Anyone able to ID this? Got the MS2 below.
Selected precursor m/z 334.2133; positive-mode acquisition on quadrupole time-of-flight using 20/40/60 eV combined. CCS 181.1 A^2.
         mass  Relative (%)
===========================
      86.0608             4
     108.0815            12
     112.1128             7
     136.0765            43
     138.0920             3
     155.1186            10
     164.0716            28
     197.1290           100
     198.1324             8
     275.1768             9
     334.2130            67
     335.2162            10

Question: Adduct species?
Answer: [M+H]+
Question: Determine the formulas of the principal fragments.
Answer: 197.1290 C10H17N2O2+, 164.0716 C9H10NO2+, 155.1186 C8H15N2O+, 136.0765 C8H10NO+, 108.0815 C7H10N+
Question: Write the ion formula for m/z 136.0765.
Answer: C8H10NO+
Question: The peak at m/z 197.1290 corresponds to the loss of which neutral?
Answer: C8H11NO
Question: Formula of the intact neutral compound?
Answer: C18H27N3O3
Question: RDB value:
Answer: 7
Question: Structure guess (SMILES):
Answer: Cc1nc(CC2CC2)oc1C(=O)N1CCC(C(C)NC(C)=O)CC1
Question: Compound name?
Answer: N-(1-{1-[2-(cyclopropylmethyl)-4-methyl-1,3-oxazole-5-carbonyl]piperidin-4-yl}ethyl)acetamide
